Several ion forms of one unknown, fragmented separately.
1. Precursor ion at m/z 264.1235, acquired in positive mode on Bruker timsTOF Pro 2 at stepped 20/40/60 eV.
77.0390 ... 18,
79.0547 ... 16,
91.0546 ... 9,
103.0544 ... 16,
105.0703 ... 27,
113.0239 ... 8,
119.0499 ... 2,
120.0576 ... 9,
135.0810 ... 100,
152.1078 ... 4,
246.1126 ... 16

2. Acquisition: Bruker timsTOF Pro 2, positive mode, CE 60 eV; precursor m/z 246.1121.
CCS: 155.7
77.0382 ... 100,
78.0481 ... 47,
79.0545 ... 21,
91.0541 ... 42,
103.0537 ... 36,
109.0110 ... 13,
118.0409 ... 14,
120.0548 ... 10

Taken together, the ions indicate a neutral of 263.1162 from 264.1235 as [M+H]+; 263.1154 from 246.1121 as [M+H-H2O]+.
{"formula": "C14H17NO4", "fragments": "from the [M+H-H2O]+ precursor, 120.0548 C8H8O+; 118.0409 C8H6O+; 103.0537 C8H7+; 91.0541 C7H7+; 77.0382 C6H5+", "smiles": "COc1ccc(CCNC(=O)C2CC2C(=O)O)cc1"}
